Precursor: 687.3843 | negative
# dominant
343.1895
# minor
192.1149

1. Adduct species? [2M-H]-
2. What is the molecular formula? C17H24N6O2
3. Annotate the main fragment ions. 343.1895 C17H23N6O2-
4. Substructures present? amide, methoxy, pyrrolidine, pyrazole
5. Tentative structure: COC1CC(c2ncn[nH]2)N(C(=O)c2cc(C3CCCCC3)n[nH]2)C1
6. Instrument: Bruker timsTOF Pro 2
7. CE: 40 eV
8. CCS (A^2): 268.5
